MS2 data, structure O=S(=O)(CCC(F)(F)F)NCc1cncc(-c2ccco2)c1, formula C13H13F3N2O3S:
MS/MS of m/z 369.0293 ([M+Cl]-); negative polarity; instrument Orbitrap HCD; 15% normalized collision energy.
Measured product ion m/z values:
Product m/z	rel. int.
237.0319	92
313.0453	7
333.0504	100
